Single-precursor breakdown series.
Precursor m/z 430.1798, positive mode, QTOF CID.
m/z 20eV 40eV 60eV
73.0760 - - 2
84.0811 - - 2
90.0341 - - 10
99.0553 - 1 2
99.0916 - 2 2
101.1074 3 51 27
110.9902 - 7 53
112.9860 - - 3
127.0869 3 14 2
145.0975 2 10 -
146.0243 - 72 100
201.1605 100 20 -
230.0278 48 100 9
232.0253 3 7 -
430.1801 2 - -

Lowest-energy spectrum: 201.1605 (C10H21N2O2+) on top. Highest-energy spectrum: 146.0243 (C8H4NO2+) on top.
Adduct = [M+H]+
Fragments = 230.0278 C12H8NO2S+; 201.1605 C10H21N2O2+; 146.0243 C8H4NO2+; 127.0869 C6H11N2O+; 110.9902 C5H3OS+; 101.1074 C5H13N2+
Formula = C22H27N3O4S
Smiles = CC(C)COC(=O)N1CCCN(C(=O)c2ccccc2NC(=O)c2cccs2)CC1
